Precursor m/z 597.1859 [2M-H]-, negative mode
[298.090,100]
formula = C14H15F2NO4
precursor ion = C28H29F4N2O8-
fragments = 298.090 C14H14F2NO4-
instrument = Bruker timsTOF Pro 2
collision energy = 20 eV
ccs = 246.6
